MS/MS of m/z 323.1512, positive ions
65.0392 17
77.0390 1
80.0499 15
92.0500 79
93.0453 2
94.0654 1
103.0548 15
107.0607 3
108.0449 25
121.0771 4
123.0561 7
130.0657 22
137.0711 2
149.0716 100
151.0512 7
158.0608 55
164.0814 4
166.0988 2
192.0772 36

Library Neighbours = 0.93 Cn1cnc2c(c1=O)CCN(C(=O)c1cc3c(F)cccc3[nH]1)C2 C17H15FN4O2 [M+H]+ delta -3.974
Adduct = [M+H]+
Neutral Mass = 322.1430
Candidate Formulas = C12H24Cl2N6 (-0.1 ppm), C15H19FN4O3 (-0.6 ppm), C16H23N2O3P (-2.2 ppm), C18H18N4O2 (+2.9 ppm); 38 CHNOPSFCl formulas within 10 ppm
Formula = C18H18N4O2
Precursor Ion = C18H19N4O2+
Fragments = 192.0772 C9H10N3O2+, 158.0608 C10H8NO+, 149.0716 C8H9N2O+, 130.0657 C9H8N+, 108.0449 C6H6NO+
Smiles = Cc1ccc2cc(C(=O)N3CCc4c(ncn(C)c4=O)C3)[nH]c2c1
Instrument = Bruker timsTOF Pro 2
Collision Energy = 40 eV
Ccs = 181.7
